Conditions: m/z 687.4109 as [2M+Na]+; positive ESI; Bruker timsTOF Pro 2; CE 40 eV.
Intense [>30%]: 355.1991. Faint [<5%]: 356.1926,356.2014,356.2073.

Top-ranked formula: C19H28N2O3
